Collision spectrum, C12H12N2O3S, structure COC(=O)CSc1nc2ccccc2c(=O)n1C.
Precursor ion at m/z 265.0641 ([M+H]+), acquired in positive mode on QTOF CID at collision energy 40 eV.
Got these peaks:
+++ (30-100%): 132.045
++ (5-30%): 159.056 [C9H7N2O+]; 131.061 [C8H7N2+]; 77.039 [C6H5+]; 119.037; 105.034; 104.049; 90.034
+ (0-5%): 146.048 [C8H6N2O+]; 192.035 [C9H8N2OS+]; 233.038 [C11H9N2O2S+]; 150.001; 191.027 [C9H7N2OS+]
CCS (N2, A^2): 152.1
